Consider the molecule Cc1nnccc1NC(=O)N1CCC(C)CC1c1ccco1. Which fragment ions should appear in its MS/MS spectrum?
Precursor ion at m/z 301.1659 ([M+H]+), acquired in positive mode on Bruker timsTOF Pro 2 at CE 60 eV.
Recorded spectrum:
mass	Relative intensity
77.0395	27
79.0550	13
81.0343	100
91.0548	27
93.0703	10
94.0656	4
103.0548	5
105.0701	4
107.0496	4
108.0560	4
110.0715	26
115.0546	4
122.0602	4
130.0662	5
136.0512	33
